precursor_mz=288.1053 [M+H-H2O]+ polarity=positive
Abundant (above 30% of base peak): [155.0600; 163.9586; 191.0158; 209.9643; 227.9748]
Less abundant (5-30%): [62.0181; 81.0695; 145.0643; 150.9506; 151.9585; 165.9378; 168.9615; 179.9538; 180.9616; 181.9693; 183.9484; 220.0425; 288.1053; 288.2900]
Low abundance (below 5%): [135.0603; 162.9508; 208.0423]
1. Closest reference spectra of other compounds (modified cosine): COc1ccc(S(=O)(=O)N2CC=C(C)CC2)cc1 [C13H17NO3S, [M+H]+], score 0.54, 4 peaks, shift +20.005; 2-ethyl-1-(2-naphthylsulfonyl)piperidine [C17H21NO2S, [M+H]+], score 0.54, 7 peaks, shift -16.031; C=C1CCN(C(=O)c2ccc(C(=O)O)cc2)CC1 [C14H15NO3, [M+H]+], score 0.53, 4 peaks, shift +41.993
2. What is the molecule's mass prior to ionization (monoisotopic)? 305.1086
3. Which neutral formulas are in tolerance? C16H19NO3S (+0.1 ppm), C11H20ClN5OS (+2.9 ppm), C17H12FN5 (+3.0 ppm), C10H22Cl2FN3O2 (+4.2 ppm); 20 CHNOPSFCl formulas within 5 ppm
4. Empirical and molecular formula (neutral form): C16H19NO3S
5. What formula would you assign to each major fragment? 220.0425 C11H10NO2S+, 208.0423 C10H10NO2S+, 191.0158 C10H7O2S+, 81.0695 C6H9+
6. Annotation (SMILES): O=S(=O)(NCC1(O)CCCC1)c1ccc2ccccc2c1
7. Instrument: Orbitrap ID-X
8. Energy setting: NCE 20%
